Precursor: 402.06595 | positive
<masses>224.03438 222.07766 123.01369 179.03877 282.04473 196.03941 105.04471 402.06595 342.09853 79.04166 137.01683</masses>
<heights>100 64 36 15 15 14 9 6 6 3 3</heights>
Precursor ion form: [M+H]+. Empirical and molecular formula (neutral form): C20H11N5O3S. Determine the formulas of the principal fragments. 224.03438 C13H6NO3+, 196.03941 C12H6NO2+, 179.03877 C7H7N4S+. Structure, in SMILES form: N=C1C(=Cc2coc3ccccc3c2=O)C(=O)N=C2SC(c3ccncc3)=NN12. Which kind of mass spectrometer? Orbitrap ID-X. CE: 45% (normalized).
